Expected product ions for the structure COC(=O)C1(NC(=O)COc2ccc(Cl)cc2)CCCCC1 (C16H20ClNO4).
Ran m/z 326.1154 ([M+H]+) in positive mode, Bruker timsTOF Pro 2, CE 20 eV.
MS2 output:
mz,intensity,formula
98.0965,3,C6H12N+
110.0967,4,C7H12N+
160.1125,19,
189.0658,4,
231.1136,21,
238.0996,6,C13H17ClNO+
266.0947,100,C14H17ClNO2+
